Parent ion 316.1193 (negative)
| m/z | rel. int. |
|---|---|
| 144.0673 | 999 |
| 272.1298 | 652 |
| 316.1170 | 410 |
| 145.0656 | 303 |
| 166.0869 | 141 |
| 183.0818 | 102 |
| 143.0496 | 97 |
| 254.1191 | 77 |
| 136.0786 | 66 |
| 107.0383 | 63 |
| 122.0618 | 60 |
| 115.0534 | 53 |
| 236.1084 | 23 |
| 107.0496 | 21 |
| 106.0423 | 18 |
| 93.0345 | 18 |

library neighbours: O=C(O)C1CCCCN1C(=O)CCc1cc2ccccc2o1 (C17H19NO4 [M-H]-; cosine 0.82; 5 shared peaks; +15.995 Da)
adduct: [M-H]-
formula: C17H19NO5
precursor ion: C17H18NO5-
fragments: 272.1298 C16H18NO3-, 254.1191 C16H16NO2-, 166.0869 C9H12NO2-, 145.0656 C10H9O-, 144.0673 C6H10NO3-, 143.0496 C10H7O-, 136.0786 C8H10NO-, 107.0383 C6H5NO-
rdbe: 9
name: 2-{4-[2-(1-benzofuran-2-yl)propanoyl]morpholin-2-yl}acetic acid
smiles: CC(C(=O)N1CCOC(CC(=O)O)C1)c1cc2ccccc2o1
instrument: Bruker timsTOF Pro 2
collision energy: 20/40/60 eV combined
ccs: 188.6
